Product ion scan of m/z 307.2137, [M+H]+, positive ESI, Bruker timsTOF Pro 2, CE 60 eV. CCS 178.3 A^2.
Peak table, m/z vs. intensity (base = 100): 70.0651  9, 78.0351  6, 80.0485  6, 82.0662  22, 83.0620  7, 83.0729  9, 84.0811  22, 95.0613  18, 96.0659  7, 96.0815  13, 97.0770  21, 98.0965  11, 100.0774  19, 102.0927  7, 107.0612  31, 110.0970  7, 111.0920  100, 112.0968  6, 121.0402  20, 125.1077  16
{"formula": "C16H26N4O2", "smiles": "CCC1CN(CC(=O)Nc2cccnc2)CCN1CC(C)O"}
